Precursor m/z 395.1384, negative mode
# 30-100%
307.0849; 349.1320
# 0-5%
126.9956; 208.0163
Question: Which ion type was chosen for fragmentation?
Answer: [M+HCOO]-
Question: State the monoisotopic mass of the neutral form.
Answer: 350.1397
Question: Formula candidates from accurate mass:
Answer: C15H26O7S (+0.8 ppm), C9H25ClFN6O3P (+1.0 ppm), C18H23ClN2O3 (+1.4 ppm), C14H24FN2O5P (-1.4 ppm); 71 CHNOPSFCl formulas within 10 ppm
Question: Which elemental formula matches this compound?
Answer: C18H23ClN2O3
Question: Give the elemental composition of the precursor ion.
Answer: C19H24ClN2O5-
Question: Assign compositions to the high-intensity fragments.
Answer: 349.1320 C18H22ClN2O3-, 307.0849 C15H16ClN2O3-
Question: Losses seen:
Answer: CH2O2 (formic acid from the adduct) to 349.1320
Question: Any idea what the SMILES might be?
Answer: C1C(NC(=O)C2CCC2)CN1C(=O)c1cc(Cl)ccc1OC(C)C
Question: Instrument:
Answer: Bruker timsTOF Pro 2
Question: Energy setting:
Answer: 20 eV
Question: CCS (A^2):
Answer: 197.2
